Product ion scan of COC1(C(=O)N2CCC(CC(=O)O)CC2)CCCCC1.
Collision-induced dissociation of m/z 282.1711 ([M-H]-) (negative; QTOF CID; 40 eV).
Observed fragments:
124.0768|91 "C7H10NO-",156.1025|19 "C8H14NO2-",177.1266|19 "C12H17O-",206.1554|100 "C13H20NO-",206.1637|13,210.1504|16 "C12H20NO2-",238.1796|12 "C14H24NO2-",282.1746|14
